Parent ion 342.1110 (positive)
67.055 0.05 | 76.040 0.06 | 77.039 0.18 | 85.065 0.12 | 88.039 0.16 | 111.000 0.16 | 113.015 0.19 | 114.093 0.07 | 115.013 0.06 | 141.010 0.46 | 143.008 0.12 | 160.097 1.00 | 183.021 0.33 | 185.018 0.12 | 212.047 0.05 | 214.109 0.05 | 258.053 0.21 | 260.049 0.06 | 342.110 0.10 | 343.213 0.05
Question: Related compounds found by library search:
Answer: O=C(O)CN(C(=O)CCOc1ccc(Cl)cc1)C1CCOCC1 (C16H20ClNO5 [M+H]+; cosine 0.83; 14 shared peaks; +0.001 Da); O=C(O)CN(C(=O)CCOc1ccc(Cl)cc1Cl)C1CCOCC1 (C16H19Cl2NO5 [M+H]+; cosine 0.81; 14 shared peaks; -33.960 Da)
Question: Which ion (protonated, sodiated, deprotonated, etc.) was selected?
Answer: [M+H]+
Question: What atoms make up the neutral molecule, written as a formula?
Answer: C16H20ClNO5
Question: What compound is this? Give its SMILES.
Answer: O=C(O)CN(C(=O)CCOc1ccccc1Cl)C1CCOCC1
Question: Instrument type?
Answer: Bruker timsTOF Pro 2
Question: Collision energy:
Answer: stepped 20/40/60 eV
Question: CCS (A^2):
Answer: 179.0
